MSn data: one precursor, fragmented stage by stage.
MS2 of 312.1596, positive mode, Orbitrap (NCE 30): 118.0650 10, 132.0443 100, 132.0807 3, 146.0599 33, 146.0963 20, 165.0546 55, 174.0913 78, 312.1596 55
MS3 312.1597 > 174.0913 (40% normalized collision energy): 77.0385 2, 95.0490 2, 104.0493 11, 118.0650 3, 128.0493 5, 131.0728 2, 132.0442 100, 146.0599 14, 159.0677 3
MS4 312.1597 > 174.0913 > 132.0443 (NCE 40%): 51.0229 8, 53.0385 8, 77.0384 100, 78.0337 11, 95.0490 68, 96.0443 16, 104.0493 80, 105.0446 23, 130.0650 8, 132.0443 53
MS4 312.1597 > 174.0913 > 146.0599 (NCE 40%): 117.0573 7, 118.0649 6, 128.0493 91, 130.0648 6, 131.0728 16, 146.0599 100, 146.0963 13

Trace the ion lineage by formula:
C19H22NO3+ -(C8H10O2)-> C11H12NO+ -(C3H6)-> C8H6NO+
C19H22NO3+ -(C8H10O2)-> C11H12NO+ -(C2H4)-> C9H8NO+
Which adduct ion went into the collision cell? [M+H]+. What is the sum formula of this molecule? C19H21NO3. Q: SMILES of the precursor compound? COc1ccc(C(=O)N2CCCCc3ccccc32)cc1OC.
